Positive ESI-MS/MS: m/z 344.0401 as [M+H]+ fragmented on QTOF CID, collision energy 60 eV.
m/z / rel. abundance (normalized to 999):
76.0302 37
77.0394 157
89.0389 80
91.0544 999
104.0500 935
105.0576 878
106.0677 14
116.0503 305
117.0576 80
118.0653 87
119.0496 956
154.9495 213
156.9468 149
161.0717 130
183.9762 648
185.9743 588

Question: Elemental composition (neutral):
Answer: C16H14BrN3O
Question: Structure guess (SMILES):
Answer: Cc1ccccc1-c1nnc(CNc2ccc(Br)cc2)o1
